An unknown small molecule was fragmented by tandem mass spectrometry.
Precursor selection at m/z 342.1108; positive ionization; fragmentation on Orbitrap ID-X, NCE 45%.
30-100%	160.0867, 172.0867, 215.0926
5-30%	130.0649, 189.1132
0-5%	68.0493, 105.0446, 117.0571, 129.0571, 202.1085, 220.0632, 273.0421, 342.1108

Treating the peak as [M+H]+ leaves a neutral of 342.1108 - 1.0073 = 341.1035 Da.
Taking C17H16ClN5O from the 40 candidates at 5 ppm (-2.4 ppm error, RDBE 12).
Explaining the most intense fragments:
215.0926 C11H11N4O+, loss of C6H6ClN
189.1132 C10H13N4+, loss of C7H4ClNO
172.0867 C10H10N3+, loss of C7H7ClN2O
160.0867 C9H10N3+, loss of C8H7ClN2O
Each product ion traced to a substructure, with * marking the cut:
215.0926 *C(=O)NCc1cc(-c2ccccn2)nn1C
189.1132 *NCc1cc(-c2ccccn2)nn1C
172.0867 *Cc1cc(-c2ccccn2)nn1C
160.0867 *c1cc(-c2ccccn2)nn1C
Spectrum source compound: Cn1nc(-c2ccccn2)cc1CNC(=O)Nc1ccccc1Cl, C17H16ClN5O.
